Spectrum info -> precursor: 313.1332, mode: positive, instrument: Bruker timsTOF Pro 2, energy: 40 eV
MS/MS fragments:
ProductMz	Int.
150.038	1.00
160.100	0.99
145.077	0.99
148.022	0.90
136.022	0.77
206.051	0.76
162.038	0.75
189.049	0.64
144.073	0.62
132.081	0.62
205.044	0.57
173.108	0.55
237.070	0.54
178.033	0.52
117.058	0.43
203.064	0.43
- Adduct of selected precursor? [M+H]+
- Possible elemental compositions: C14H26Cl2O3 (+0.1 ppm), C13H20N4O3S (+1.0 ppm), C9H20N4O8 (-7.0 ppm), C13H20F4N2S (-7.7 ppm); 41 CHNOPSFCl formulas within 10 ppm
- What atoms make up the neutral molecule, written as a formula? C13H20N4O3S
- Which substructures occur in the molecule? amide; tertiary amine; aniline nitrogen; sulfonamide; benzene ring; piperazine
- Structural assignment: CNS(=O)(=O)c1ccccc1N1CCN(CC(N)=O)CC1
- Record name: 2-{4-[2-(methylsulfamoyl)phenyl]piperazin-1-yl}acetamide
